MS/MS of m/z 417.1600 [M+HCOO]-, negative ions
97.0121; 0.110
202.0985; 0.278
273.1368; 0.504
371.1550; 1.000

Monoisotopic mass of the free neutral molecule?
372.1620
Candidate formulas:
C19H24N4O2S (-0.5 ppm), C13H29ClN4O4S (+5.4 ppm), C13H26F2N4O4S (-6.7 ppm), C18H25FO7 (+9.0 ppm), C13H24ClF3N6O (-9.2 ppm); 82 CHNOPSFCl formulas within 10 ppm
Formula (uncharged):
C19H24N4O2S
Fragmentation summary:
371.1550 C19H23N4O2S-, 273.1368 C14H17N4O2-, 202.0985 C11H12N3O-
Give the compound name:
N-ethyl-6-[4-(5-methylthiophene-2-amido)piperidin-1-yl]pyridine-3-carboxamide
Structure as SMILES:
CCNC(=O)c1ccc(N2CCC(NC(=O)c3ccc(C)s3)CC2)nc1
MS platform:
Bruker timsTOF Pro 2
Which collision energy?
stepped 20/40/60 eV
CCS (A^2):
203.8
